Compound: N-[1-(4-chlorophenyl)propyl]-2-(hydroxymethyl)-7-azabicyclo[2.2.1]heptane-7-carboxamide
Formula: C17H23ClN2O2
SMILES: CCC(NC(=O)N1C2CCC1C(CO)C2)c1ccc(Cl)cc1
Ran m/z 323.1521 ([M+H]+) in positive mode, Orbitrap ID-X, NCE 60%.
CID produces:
Tall (>30%): 67.054 [C5H7+] 93.070 [C7H9+] 125.015 [C7H6Cl+] 128.107 [C7H14NO+]. Medium (5-30%): 56.049 [C3H6N+] 81.070 [C6H9+] 82.065 [C5H8N+] 91.054 [C7H7+] 95.049 [C6H7O+] 110.096 [C7H12N+] 111.080 [C7H11O+]. Short (<5%): 43.018 [C2H3O+] 55.054 [C4H7+] 61.039 77.038 [C6H5+].
